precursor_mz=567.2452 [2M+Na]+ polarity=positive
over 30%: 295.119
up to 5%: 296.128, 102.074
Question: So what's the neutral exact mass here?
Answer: 272.1273
Question: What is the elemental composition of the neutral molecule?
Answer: C14H16N4O2
Question: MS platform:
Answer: Bruker timsTOF Pro 2
Question: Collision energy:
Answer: 20/40/60 eV combined
Question: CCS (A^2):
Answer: 249.7
